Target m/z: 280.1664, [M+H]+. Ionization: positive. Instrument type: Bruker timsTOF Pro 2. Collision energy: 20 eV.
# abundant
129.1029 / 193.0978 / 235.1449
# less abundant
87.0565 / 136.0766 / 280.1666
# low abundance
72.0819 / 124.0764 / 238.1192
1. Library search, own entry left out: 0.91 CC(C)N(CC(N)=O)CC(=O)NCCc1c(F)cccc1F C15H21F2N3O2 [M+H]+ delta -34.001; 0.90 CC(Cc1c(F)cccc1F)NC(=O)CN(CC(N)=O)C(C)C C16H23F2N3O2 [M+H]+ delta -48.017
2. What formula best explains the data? C14H21N3O3
3. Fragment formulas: 238.1192 C11H16N3O3+, 235.1449 C13H19N2O2+, 193.0978 C10H13N2O2+, 136.0766 C8H10NO+, 129.1029 C6H13N2O+, 124.0764 C7H10NO+, 87.0565 C3H7N2O+
4. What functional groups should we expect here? amide; methoxy; tertiary amine; benzene ring
5. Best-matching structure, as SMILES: COc1cccc(NC(=O)CN(CC(N)=O)C(C)C)c1
